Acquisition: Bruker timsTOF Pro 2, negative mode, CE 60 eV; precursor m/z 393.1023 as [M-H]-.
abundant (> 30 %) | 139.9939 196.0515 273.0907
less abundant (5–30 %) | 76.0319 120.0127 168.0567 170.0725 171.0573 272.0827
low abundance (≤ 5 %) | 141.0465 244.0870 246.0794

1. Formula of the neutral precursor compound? C20H18N4O3S
2. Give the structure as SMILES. O=C(Nc1ccc(-c2ccccn2)cn1)c1ccc(S(=O)(=O)NC2CC2)cc1
